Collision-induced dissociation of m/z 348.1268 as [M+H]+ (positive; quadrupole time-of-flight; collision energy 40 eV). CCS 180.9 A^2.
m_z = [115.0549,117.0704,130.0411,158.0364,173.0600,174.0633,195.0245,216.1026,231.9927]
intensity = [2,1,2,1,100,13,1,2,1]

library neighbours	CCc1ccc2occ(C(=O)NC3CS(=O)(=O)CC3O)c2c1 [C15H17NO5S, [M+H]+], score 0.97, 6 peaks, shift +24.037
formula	C18H21NO4S
precursor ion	C18H22NO4S+
fragments	173.0600 C11H9O2+
smiles	CCc1ccc2occ(C(=O)N3CCS(=O)(=O)CC3C3CC3)c2c1
name	3-cyclopropyl-4-(5-ethyl-1-benzofuran-3-carbonyl)-1lambda6-thiomorpholine-1,1-dione
